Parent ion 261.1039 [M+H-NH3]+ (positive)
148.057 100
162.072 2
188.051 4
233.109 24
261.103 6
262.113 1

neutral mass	277.1227
formula	C14H16FN3O2
precursor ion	C14H14FN2O2+
neutral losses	CO (carbon monoxide) to 233.109
smiles	CCN(CC(N)=O)C(=O)Cc1c[nH]c2ccc(F)cc12
instrument	Bruker timsTOF Pro 2
collision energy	20 eV
ccs	156.6
